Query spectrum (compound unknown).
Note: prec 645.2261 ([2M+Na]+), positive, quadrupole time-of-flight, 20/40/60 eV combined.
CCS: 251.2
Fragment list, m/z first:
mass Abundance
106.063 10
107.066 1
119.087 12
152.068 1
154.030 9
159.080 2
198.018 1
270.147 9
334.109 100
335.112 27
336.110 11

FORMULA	C15H21NO4S
GROUPS	carboxylic acid; sulfonamide; benzene ring; piperidine
SMILES	CCc1ccc(CS(=O)(=O)N2CCCCC2C(=O)O)cc1
